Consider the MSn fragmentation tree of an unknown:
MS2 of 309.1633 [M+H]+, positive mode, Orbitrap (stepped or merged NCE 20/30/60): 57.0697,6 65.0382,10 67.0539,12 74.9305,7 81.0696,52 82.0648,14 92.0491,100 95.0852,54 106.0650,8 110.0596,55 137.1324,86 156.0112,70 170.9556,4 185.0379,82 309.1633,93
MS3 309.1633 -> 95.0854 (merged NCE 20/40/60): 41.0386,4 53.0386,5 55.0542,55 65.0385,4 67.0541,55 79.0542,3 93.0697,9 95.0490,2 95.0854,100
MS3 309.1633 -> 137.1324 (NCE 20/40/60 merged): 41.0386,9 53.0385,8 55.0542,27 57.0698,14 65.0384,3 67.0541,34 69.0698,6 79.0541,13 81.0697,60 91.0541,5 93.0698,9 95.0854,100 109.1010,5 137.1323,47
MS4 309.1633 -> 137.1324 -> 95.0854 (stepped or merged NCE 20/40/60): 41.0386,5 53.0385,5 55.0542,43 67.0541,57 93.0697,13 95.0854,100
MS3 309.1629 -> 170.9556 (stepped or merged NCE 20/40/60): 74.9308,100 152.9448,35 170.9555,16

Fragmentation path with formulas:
C16H25N2O2S+ -(C9H14N2O2S)-> C7H11+
C16H25N2O2S+ -(C6H8N2O2S)-> C10H17+ -(C3H6)-> C7H11+
Q: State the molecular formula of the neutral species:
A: C16H24N2O2S
Q: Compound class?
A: Benzenoids > Benzene and substituted derivatives > Benzenesulfonamides
Q: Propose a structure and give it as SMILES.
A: C12(C)CC(CC(C)(C)C1)N(S(=O)(=O)c1cccc(N)c1)C2
